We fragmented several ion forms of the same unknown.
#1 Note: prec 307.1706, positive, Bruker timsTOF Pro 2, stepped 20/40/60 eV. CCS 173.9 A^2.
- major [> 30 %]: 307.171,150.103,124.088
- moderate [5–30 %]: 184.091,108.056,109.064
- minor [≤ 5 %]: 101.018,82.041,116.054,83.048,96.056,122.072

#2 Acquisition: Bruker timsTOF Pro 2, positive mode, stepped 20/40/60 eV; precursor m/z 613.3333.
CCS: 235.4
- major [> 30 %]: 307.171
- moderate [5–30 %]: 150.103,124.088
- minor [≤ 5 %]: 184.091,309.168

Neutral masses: 306.1633 from 307.1706 as [M+H]+; 306.1630 from 613.3333 as [2M+H]+.
Question: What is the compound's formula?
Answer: C14H22N6S
Question: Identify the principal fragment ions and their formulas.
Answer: from the [2M+H]+ precursor, 307.171 C14H23N6S+, 184.091 C8H14N3S+, 150.103 C8H12N3+, 124.088 C6H10N3+
Question: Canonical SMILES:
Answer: C1CCCc2nnc(C(C)Nc3nc(C(C)(C)C)ns3)n21
